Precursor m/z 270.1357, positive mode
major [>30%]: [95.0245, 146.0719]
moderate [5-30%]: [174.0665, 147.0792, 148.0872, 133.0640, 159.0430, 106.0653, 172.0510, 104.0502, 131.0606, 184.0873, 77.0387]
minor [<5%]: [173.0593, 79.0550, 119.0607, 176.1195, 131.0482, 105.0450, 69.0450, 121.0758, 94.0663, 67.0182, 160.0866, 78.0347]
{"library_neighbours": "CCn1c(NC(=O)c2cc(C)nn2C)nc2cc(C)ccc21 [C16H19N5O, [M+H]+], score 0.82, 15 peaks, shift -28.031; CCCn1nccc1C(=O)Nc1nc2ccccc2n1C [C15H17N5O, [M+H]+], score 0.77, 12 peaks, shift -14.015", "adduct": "[M+H]+", "formula": "C14H15N5O", "fragments": "184.0873 C11H10N3+; 174.0665 C9H8N3O+; 172.0510 C9H6N3O+; 148.0872 C8H10N3+; 146.0719 C8H8N3+; 131.0606 C8H7N2+; 95.0245 C4H3N2O+; 77.0387 C6H5+", "smiles": "CCn1c(NC(=O)c2cc[nH]n2)nc2cc(C)ccc21", "name": "N-(1-ethyl-5-methyl-1H-1,3-benzodiazol-2-yl)-1H-pyrazole-3-carboxamide", "instrument": "Bruker timsTOF Pro 2", "collision_energy": "60 eV", "ccs": "160.6"}
